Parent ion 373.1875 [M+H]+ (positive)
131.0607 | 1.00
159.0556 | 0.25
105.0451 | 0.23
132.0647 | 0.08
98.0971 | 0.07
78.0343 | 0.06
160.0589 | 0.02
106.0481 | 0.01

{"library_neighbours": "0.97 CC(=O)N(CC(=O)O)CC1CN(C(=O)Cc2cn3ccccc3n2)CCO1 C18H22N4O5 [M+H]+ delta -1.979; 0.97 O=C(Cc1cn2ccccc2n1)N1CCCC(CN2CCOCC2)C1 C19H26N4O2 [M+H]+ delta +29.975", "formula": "C19H24N4O4", "precursor_ion": "C19H25N4O4+", "fragments": "159.0556 C9H7N2O+; 131.0607 C8H7N2+; 98.0971 C6H12N+; 78.0343 C5H4N+", "rdbe": "10", "smiles": "CC(=O)N(CC(=O)O)C1CCCN(C(=O)Cc2cn3ccccc3n2)CC1", "instrument": "Bruker timsTOF Pro 2", "collision_energy": "60 eV", "ccs": "185.2"}
